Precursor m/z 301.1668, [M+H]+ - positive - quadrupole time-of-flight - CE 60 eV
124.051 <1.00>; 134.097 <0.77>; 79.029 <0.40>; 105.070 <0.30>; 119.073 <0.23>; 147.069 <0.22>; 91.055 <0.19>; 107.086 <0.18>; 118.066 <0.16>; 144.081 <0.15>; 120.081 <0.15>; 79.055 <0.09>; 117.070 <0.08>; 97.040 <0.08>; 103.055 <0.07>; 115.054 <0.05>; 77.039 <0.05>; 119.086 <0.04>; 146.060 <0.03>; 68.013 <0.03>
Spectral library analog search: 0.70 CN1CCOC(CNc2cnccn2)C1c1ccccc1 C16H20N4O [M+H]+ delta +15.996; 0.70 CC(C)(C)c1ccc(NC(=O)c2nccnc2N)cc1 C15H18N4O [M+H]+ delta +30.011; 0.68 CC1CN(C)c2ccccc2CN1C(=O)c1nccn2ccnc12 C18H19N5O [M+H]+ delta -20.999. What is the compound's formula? C16H20N4O2. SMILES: CCOc1cc(NCC(=O)Nc2c(C)cccc2C)ncn1.
